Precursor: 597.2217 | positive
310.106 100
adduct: [2M+Na]+
formula: C16H17NO4
instrument: Bruker timsTOF Pro 2
collision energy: stepped 20/40/60 eV
ccs: 233.9
